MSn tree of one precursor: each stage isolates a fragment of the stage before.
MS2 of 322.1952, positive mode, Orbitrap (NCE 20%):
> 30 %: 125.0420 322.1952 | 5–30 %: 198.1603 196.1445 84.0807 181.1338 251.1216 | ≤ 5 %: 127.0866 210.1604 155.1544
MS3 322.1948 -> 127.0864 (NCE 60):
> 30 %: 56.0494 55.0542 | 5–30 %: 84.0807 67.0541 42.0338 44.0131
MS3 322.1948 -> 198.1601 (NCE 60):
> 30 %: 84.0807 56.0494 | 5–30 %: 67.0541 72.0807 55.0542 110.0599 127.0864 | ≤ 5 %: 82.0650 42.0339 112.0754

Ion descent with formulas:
C17H28N3OS+ -(C11H17NS)-> C6H11N2O+
C17H28N3OS+ -(C7H8S)-> C10H20N3O+
Ion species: [M+H]+
Which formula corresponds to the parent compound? C17H27N3OS
Proposed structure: CCc1ccc(CNC(=O)N2CCCC(N3CCCC3)C2)s1
